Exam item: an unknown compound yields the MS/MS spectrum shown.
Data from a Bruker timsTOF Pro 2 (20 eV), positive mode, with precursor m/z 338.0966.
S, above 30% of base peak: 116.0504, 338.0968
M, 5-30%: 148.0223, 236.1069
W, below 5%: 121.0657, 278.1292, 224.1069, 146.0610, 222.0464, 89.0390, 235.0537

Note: [M+H]+ assumed; M = 338.0966 - 1.0073 = 337.0893 Da.
Mass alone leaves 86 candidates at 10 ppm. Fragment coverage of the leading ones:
C15H16FN3O3S -0.9 ppm, 99%
C10H17ClFN7OS +1.6 ppm, 100%
C9H17FN7O2PS +2.1 ppm, 100%
C18H15N3O2S +2.4 ppm, 100%
C16H20NO3PS -2.5 ppm, 99%
Parsimony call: C18H15N3O2S (+2.4 ppm, RDBE 13) beats C10H17ClFN7OS, which covers the fragments equally but needs more heteroatom kinds.
Top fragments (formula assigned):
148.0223 C8H6NS+, loss of C10H10N2O2
121.0657 C8H9O+, loss of C10H7N3OS
116.0504 C8H6N+, loss of C10H10N2O2S
Spectrum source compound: COc1cccc(Cc2nnc(SCc3ccc(C#N)cc3)o2)c1, C18H15N3O2S.
